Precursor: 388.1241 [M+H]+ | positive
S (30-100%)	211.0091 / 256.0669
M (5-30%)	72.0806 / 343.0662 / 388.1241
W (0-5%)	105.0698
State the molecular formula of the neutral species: C20H22ClN3OS
What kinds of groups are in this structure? amide, tertiary amine, benzene ring, thiazole, aryl chloride
Proposed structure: CN(C)CCN(C(=O)CCc1ccccc1)c1nc2c(Cl)cccc2s1
MS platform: Orbitrap ID-X
Energy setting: NCE 30%
